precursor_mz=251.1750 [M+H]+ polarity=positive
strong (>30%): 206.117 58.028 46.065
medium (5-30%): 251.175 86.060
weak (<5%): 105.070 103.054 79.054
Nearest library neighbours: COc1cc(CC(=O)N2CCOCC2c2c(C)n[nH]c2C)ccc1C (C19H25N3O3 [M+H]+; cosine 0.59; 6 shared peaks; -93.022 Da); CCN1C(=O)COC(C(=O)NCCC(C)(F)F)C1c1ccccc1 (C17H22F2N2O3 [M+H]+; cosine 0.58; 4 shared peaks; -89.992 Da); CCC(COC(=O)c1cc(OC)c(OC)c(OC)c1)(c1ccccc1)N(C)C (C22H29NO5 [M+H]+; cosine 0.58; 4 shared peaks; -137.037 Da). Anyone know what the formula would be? C14H22N2O2. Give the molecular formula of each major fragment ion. 206.117 C12H16NO2+, 58.028 C2H4NO+, 46.065 C2H8N+. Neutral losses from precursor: C2H7N (dimethylamine or ethylamine) to 206.117. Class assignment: Phenoxy compounds. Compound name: rivastigmine. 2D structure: CCN(C)C(=O)Oc1cccc(C(C)N(C)C)c1. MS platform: Orbitrap ID-X. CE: NCE 15/20/60 merged.
